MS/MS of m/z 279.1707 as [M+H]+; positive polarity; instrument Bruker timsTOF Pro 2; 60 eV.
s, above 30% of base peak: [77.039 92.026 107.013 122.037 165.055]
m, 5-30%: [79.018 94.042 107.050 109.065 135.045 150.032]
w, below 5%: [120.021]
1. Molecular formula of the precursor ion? C15H23N2O3+
2. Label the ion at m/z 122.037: C7H6O2+
3. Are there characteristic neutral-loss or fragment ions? 135.045 = methylenedioxybenzyl or methoxybenzoyl, 77.039 = phenyl
4. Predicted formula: C15H22N2O3
5. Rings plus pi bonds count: 6
6. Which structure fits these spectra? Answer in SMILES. COc1cc(OC)ccc1C(=O)NC1CCNCC1C
